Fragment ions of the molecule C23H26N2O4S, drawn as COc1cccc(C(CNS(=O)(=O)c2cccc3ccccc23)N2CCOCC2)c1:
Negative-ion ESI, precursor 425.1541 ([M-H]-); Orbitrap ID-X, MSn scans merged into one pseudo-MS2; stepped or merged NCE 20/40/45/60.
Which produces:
(126.011,26)
(127.055,26) = C10H7-
(132.045,29) = C8H6NO-
(142.066,34) = C10H8N-
(143.050,13) = C10H7O-
(148.076,22) = C9H10NO-
(177.001,30)
(191.017,100) = C10H7O2S-
(206.028,33) = C10H8NO2S-
(220.007,14)
(347.026,13)
(425.154,87) = C23H25N2O4S-
